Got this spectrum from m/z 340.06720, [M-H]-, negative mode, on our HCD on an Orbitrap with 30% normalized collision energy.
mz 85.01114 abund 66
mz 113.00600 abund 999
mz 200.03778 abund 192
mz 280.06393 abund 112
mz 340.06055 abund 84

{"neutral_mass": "341.0756", "candidate_formulas": "C10H19F4NO3S2 (+0.7 ppm), C10H12ClN9O3 (-2.0 ppm), C15H19NO4S2 (-3.1 ppm), C10H14ClF6N3O (+4.4 ppm), C17H13FN3O2P (+4.5 ppm); 45 CHNOPSFCl formulas within 5 ppm", "formula": "C15H19NO4S2", "precursor_ion": "C15H18NO4S2-", "fragments": "200.03778 C8H10NO3S-; 113.00600 C5H5OS-; 85.01114 C4H5S-", "smiles": "CCOc1ccc(S(=O)(=O)NCCSCc2ccco2)cc1"}
